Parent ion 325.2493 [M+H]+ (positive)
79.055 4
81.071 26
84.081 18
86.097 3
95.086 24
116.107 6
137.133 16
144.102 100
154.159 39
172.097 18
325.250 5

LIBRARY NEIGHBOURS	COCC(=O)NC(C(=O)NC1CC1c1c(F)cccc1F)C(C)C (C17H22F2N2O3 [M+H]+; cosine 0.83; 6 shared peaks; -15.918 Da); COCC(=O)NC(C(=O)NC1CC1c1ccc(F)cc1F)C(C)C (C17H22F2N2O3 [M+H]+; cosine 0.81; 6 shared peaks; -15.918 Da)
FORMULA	C18H32N2O3
FRAGMENTS	172.097 C8H14NO3+, 154.159 C10H20N+, 144.102 C7H14NO2+, 95.086 C7H11+, 81.071 C6H9+
RDBE	4
SMILES	COCC(=O)NC(C(=O)NCC1CC1C1CCCCC1)C(C)C
INSTRUMENT	Bruker timsTOF Pro 2
COLLISION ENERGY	stepped 20/40/60 eV
CCS	186.4
